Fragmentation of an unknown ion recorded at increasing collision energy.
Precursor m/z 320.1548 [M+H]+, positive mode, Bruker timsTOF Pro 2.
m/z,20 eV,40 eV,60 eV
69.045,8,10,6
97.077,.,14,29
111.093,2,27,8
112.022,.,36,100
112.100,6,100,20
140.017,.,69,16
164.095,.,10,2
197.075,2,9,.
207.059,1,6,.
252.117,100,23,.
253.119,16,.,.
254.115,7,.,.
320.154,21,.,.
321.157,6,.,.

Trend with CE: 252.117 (C12H18N3OS+) dominant early, 112.022 (C5H6NS+) dominant late.
Q: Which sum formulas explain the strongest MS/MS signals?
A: 252.117 C12H18N3OS+; 140.017 C6H6NOS+; 112.100 C6H12N2+; 112.022 C5H6NS+; 111.093 C6H11N2+; 97.077 C5H9N2+
Q: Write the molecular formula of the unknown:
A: C15H21N5OS
Q: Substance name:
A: 1-ethyl-4-(2-ethyl-1,3-thiazole-5-carbonyl)-2-(1H-imidazol-2-yl)piperazine
Q: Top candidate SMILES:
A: CCc1ncc(C(=O)N2CCN(CC)C(c3ncc[nH]3)C2)s1
